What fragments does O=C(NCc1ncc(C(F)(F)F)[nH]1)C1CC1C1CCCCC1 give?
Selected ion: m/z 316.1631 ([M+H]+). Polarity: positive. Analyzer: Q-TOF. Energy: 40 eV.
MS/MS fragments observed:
> 30 %: 91.0548,105.0706
5–30 %: 67.0550 [C5H7+],79.0549,81.0706 [C6H9+],107.0862,133.1017 [C10H13+],149.0328 [C5H4F3N2+]
≤ 5 %: 77.0393,83.0498 [C5H7O+],85.0658,93.0704 [C7H9+],131.0859 [C10H11+],151.1127 [C10H15O+]
